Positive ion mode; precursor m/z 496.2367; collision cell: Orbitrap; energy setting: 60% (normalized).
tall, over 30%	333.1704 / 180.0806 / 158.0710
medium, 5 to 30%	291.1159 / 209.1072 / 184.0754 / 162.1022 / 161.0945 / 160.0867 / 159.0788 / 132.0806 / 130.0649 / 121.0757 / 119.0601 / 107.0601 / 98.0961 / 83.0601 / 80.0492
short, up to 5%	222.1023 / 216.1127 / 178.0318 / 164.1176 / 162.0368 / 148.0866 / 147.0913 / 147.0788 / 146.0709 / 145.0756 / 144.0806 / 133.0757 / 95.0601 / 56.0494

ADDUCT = [M+H]+
NEUTRAL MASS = 495.2304
PRECURSOR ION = C26H34N5O3S+
FRAGMENTS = 333.1704 C20H21N4O+, 161.0945 C9H11N3+, 158.0710 C9H8N3+, 119.0601 C7H7N2+, 98.0961 C6H12N+
FORMULA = C26H33N5O3S
RDBE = 13
GROUPS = amide, aniline nitrogen, sulfonamide, benzene ring, pyridine, indole, piperidine
SMILES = CC1CCN(S(=O)(=O)c2ccc3c(ccn3CCC(=O)N3CCN(c4ccccn4)CC3)c2)CC1
NAME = 3-{5-[(4-METHYLPIPERIDIN-1-YL)SULFONYL]-1H-INDOL-1-YL}-1-[4-(PYRIDIN-2-YL)PIPERAZIN-1-YL]PROPAN-1-ONE
